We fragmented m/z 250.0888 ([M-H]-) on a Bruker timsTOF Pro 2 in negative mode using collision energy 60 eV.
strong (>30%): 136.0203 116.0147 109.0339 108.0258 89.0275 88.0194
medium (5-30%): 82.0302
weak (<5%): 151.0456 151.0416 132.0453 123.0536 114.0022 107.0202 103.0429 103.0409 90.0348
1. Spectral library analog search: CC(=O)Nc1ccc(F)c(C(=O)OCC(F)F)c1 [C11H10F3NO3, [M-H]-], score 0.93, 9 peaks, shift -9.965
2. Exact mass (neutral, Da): 251.0958
3. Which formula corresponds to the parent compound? C13H14FNO3
4. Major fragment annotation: 136.0203 C7H3FNO-, 116.0147 C7H2NO-, 109.0339 C6H4FN-, 89.0275 C6H3N-, 88.0194 C6H2N-
5. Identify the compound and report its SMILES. CC(=O)Nc1ccc(F)c(C(=O)OCC2CC2)c1
